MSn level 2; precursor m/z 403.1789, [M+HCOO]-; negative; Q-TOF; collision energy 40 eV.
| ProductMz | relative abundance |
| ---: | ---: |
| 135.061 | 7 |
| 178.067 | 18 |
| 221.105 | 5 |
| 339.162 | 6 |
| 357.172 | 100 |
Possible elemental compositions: C19H23FN4O2 (+0.5 ppm), C19H31FOS2 (+1.8 ppm), C11H27FN6O4S (+2.4 ppm), C15H19FN10 (+8.0 ppm), C11H24F2N6O5 (+8.6 ppm); 58 CHNOPSFCl formulas within 10 ppm
Formula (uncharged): C19H23FN4O2
Elucidated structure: Cn1cnnc1C1CC(O)C(CNC(=O)C2(c3ccc(F)cc3)CC2)C1
